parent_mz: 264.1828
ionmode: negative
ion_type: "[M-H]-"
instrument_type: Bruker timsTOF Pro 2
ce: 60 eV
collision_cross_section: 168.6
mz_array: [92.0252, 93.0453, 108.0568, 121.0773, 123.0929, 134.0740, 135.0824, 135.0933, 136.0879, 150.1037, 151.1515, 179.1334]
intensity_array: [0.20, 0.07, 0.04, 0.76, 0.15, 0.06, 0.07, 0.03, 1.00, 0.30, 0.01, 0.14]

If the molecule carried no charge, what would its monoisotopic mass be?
265.1903
Ion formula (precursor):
C13H22N5O-
Which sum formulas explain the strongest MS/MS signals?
150.1037 C8H12N3-, 136.0879 C7H10N3-, 123.0929 C7H11N2-, 121.0773 C7H9N2-, 92.0252 C4H2N3-
Write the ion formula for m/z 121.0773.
C7H9N2-
Mass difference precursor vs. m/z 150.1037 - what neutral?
C5H10N2O
Molecular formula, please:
C13H23N5O
Unsaturation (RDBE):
5
Which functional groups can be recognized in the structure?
aniline nitrogen, urea, pyrimidine
What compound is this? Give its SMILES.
CC(C)NC(=O)NCCNc1ccnc(C(C)C)n1
